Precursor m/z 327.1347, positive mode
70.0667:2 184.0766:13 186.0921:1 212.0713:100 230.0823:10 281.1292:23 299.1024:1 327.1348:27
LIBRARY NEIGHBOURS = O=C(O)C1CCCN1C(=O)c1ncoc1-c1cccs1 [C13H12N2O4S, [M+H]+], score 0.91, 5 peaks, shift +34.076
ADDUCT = [M+H]+
NEUTRAL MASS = 326.1267
CANDIDATE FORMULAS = C18H18N2O4 (+2.4 ppm), C19H19FN2S (+6.5 ppm), C13H24F2N2OS2 (-7.3 ppm), C16H17F3N2O2 (+9.8 ppm); 56 CHNOPSFCl formulas within 10 ppm
FORMULA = C18H18N2O4
RDBE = 11
GROUPS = carboxylic acid; amide; benzene ring; pyrrolidine
NAME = 1-(5-cyclopropyl-2-phenyl-1,3-oxazole-4-carbonyl)pyrrolidine-2-carboxylic acid
SMILES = C1CCC(C(=O)O)N1C(=O)c1nc(-c2ccccc2)oc1C1CC1
INSTRUMENT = Bruker timsTOF Pro 2
COLLISION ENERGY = 20 eV
CCS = 177.7
